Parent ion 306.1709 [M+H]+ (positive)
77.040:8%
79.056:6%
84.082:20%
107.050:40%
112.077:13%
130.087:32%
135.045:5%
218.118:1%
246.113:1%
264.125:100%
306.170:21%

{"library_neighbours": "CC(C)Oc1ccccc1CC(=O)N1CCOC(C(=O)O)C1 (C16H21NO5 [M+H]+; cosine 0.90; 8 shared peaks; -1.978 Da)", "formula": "C17H23NO4", "neutral_losses": "C3H6 (propene) to 264.125", "groups": "carboxylic acid; amide; benzene ring; pyrrolidine", "smiles": "CC(C)Oc1ccccc1CC(=O)N1CCC(C)(C(=O)O)C1", "instrument": "Bruker timsTOF Pro 2", "collision_energy": "stepped 20/40/60 eV", "ccs": "173.1"}
